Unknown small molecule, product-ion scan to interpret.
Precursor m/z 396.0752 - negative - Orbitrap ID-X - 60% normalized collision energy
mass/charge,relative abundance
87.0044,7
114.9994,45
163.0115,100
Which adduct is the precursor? [M-H]-. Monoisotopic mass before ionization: 397.0820. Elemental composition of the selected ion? C16H13F3N5O2S-. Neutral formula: C16H14F3N5O2S. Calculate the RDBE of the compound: 11. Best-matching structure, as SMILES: c1(-c2cccs2)cc(C(=O)NCCn2nc(C(F)(F)F)ccc2=O)n(C)n1.
